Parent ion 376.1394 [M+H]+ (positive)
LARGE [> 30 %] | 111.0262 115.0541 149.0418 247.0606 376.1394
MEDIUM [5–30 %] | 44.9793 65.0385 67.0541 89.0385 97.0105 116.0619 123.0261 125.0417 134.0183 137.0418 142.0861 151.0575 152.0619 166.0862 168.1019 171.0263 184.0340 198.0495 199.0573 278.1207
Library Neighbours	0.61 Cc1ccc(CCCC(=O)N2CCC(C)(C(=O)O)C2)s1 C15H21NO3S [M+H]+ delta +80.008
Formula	C20H25NO2S2
Name	tiagabine
Smiles	Cc1ccsc1C(=CCCN1CCCC(C(=O)O)C1)c1sccc1C
Instrument	Orbitrap ID-X, MSn scans merged into one pseudo-MS2
Collision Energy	NCE 20/30/40/60 merged
